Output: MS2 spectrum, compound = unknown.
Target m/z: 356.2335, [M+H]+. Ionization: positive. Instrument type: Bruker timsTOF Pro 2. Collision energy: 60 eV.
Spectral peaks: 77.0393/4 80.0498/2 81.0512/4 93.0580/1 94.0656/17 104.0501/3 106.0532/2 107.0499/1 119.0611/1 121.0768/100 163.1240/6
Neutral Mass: 355.2260
Precursor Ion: C21H30N3O2+
Fragments: 163.1240 C10H15N2+, 121.0768 C7H9N2+, 94.0656 C6H8N+, 77.0393 C6H5+
Formula: C21H29N3O2
Rdbe: 9
Smiles: CC(C)Oc1cccc(CC(=O)NC2CCCc3cn(C(C)C)nc32)c1
